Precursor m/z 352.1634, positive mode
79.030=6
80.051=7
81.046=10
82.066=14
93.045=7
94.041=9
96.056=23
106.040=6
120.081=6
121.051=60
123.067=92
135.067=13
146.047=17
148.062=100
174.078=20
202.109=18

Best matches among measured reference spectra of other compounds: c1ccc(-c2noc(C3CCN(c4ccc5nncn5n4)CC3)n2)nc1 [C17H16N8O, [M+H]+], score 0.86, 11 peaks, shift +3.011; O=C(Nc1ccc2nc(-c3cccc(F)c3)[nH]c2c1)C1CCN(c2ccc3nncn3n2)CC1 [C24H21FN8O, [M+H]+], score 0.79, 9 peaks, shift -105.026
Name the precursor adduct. [M+H]+
Formulas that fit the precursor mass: C16H17N9O (+1.5 ppm), C15H21F4N3O2 (-2.5 ppm), C10H22ClN9O3 (+7.7 ppm); 52 CHNOPSFCl formulas within 10 ppm
Which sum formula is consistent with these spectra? C16H17N9O
Putative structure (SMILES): Cn1ccc(-c2noc(C3CCN(c4ccc5nncn5n4)CC3)n2)n1
Instrument: Bruker timsTOF Pro 2
Energy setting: 60 eV
CCS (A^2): 174.0
